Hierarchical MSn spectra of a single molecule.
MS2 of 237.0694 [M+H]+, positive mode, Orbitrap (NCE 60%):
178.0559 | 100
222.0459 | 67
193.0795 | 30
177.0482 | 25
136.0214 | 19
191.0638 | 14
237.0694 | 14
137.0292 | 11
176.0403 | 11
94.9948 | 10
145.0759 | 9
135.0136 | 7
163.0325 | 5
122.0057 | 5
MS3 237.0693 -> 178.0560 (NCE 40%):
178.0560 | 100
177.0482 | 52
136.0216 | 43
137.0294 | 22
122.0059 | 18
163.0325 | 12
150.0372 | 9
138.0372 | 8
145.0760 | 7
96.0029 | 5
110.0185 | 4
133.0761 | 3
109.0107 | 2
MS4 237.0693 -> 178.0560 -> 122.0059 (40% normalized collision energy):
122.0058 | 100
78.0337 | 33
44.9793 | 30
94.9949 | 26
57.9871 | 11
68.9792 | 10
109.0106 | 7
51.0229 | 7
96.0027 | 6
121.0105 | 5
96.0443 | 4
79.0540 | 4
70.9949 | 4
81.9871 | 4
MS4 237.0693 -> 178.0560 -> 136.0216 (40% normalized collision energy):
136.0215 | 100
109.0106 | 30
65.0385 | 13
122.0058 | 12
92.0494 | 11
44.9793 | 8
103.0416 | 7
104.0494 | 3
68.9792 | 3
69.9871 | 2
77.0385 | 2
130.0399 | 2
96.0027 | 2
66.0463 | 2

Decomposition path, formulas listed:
C11H13N2O2S+ -(C2H3O2)-> C9H10N2S+ -(C2H4N)-> C7H6NS+
Q: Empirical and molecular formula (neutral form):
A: C11H12N2O2S
Q: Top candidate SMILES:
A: CCc1nc(C)c2c(C)c(C(=O)O)sc2n1
